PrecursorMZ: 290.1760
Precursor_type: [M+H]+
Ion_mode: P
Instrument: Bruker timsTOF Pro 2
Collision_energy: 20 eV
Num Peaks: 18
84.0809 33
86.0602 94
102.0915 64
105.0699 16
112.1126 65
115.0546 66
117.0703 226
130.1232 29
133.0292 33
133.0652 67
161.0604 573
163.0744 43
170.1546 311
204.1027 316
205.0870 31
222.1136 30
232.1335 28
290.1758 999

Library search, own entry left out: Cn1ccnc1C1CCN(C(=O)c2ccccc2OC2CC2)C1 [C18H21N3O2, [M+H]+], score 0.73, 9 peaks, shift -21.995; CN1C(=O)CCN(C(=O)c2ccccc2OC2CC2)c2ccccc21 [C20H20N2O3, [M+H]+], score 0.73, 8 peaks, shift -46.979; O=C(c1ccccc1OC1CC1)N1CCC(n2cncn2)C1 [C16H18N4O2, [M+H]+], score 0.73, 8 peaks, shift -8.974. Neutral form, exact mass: 289.1678. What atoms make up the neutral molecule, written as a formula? C17H23NO3. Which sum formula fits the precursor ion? C17H24NO3+. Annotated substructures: amide; benzene ring; morpholine. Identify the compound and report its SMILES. CC1N(C(=O)c2ccccc2OC2CC2)CCOC1(C)C. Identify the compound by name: 4-(2-cyclopropoxybenzoyl)-2,2,3-trimethylmorpholine.
